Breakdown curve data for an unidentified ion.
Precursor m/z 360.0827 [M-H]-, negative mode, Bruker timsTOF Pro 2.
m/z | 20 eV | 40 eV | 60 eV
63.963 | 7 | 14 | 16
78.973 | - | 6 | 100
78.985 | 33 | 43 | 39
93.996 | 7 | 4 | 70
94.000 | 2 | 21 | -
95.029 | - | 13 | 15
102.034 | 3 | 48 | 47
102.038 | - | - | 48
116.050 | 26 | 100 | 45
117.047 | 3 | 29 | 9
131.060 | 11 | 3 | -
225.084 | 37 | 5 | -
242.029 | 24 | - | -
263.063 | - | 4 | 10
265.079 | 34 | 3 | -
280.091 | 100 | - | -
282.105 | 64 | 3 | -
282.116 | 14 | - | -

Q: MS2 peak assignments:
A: 282.105 C16H13FN3O-; 265.079 C16H10FN2O-; 242.029 C10H9FNO3S-; 225.084 C14H10FN2-; 131.060 C8H7N2-; 116.050 C8H6N-; 102.034 C7H4N-; 93.996 CH4NO2S-
Q: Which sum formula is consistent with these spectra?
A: C17H16FN3O3S
Q: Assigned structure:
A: CS(=O)(=O)N(CC(=O)NCc1ccc(F)cc1)c1ccc(C#N)cc1
